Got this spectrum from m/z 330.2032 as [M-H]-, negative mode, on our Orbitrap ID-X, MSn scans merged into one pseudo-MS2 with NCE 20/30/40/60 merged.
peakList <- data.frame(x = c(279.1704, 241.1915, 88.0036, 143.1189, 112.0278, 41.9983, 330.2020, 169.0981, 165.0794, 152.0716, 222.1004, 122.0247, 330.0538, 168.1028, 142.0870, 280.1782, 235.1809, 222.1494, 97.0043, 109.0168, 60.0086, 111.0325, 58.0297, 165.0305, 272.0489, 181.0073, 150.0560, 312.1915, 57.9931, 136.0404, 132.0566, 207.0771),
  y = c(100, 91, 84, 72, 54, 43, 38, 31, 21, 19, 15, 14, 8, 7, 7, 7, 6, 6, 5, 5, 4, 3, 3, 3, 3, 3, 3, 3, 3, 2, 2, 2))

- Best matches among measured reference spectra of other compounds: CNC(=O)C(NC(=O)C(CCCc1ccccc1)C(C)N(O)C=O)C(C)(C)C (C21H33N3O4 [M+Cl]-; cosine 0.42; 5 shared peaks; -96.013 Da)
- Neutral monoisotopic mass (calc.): 331.2107
- Possible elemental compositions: C15H29N3O5 (-0.7 ppm), C11H25F4N7 (-0.8 ppm), C21H27F2N (-2.1 ppm), C16H30FN3OS (+3.4 ppm); 7 CHNOPSFCl formulas within 5 ppm
- Proposed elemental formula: C15H29N3O5
- Give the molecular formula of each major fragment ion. 279.1704 C15H23N2O3-; 241.1915 C13H25N2O2-; 88.0036 C2H2NO3-
- Class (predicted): Organic oxygen compounds > Organooxygen compounds > Alcohols and polyols
- Output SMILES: CNC(=O)C(NC(=O)C(CC(C)C)C(O)C(=O)NO)C(C)(C)C
- Name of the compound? Marimastat
